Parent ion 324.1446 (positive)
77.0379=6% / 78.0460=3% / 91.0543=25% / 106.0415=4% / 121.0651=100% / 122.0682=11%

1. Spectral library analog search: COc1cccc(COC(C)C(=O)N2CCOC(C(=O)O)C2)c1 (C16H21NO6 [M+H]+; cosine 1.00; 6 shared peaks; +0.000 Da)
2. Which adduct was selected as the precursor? [M+H]+
3. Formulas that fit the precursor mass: C9H21N7O4S (-0.8 ppm), C16H21NO6 (+1.3 ppm), C9H18F5N5O2 (-2.3 ppm), C17H17N5O2 (-2.8 ppm), C10H22F4N3O2P (-3.9 ppm); 35 CHNOPSFCl formulas within 10 ppm
4. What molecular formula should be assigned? C16H21NO6
5. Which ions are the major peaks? 121.0651 C8H9O+; 106.0415 C7H6O+; 91.0543 C7H7+; 78.0460 C6H6+; 77.0379 C6H5+
6. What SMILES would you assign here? COc1cccc(COC(C)C(=O)N2CCOCC2C(=O)O)c1
7. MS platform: Bruker timsTOF Pro 2
8. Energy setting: 40 eV
9. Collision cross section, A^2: 167.0
